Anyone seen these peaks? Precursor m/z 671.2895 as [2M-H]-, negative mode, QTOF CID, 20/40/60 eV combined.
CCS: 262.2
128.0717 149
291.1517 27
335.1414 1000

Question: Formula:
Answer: C17H21FN2O4
Question: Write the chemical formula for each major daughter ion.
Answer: 335.1414 C17H20FN2O4-, 128.0717 C6H10NO2-
Question: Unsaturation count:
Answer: 8
Question: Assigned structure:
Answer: C(=O)(CN(C)C(=O)c1ccc(F)cc1C)N1CCC(C(=O)O)CC1
